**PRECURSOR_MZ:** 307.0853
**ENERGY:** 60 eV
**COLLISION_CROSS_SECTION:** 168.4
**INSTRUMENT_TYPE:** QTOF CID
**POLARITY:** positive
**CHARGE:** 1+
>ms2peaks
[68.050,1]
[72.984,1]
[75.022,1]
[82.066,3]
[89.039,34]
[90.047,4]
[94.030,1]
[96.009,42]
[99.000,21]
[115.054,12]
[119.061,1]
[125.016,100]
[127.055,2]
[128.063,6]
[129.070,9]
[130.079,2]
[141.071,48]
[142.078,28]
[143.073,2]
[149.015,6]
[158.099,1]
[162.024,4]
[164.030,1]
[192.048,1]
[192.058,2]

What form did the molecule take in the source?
[M+H]+
Give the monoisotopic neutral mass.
306.0771
What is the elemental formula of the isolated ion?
C15H16ClN2O3+
State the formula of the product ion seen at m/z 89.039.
C7H5+
Loss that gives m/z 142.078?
C4H6ClN2O3
Best-fit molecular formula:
C15H15ClN2O3
Equivalents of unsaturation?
9
Can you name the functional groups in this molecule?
amide, alcohol, benzene ring, pyrrolidine, aryl chloride
Propose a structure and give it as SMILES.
O=C(c1ccon1)N1CCC(O)(Cc2cccc(Cl)c2)C1
